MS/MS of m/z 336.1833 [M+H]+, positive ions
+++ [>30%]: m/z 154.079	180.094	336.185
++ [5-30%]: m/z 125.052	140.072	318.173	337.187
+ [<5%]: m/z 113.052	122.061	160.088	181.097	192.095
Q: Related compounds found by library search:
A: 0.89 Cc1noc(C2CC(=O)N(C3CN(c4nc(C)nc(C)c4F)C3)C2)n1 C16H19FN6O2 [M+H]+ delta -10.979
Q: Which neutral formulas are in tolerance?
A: C16H22FN5O2 (+0.8 ppm), C15H26FNO6 (+4.8 ppm), C19H29NS2 (+5.6 ppm), C11H25N7O3S (+6.2 ppm), C13H26FN5O2S (-9.3 ppm); 25 CHNOPSFCl formulas within 10 ppm
Q: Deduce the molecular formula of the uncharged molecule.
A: C16H22FN5O2
Q: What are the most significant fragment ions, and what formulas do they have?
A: 318.173 C16H21FN5O+; 180.094 C9H11FN3+; 154.079 C7H9FN3+; 140.072 C7H10NO2+; 125.052 C6H6FN2+; 113.052 C5H6FN2+
Q: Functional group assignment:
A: amide; lactam; pyrimidine; aryl fluoride
Q: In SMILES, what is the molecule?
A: Cc1nc(C)c(F)c(N2CC(N3CC(C(=O)N(C)C)CC3=O)C2)n1
Q: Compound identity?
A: 1-[1-(5-fluoro-2,6-dimethylpyrimidin-4-yl)azetidin-3-yl]-N,N-dimethyl-5-oxopyrrolidine-3-carboxamide
Q: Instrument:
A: Bruker timsTOF Pro 2
Q: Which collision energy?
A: stepped 20/40/60 eV
Q: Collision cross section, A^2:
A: 181.9
